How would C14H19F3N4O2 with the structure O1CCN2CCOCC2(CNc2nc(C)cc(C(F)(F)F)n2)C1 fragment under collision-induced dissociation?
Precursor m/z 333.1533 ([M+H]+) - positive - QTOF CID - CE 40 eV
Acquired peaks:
m/z 70.066:6[C4H8N+]  99.045:2[C5H7O2+]  100.076:49[C5H10NO+]  128.107:2[C7H14NO+]  142.087:2[C7H12NO2+]  156.102:100[C8H14NO2+]
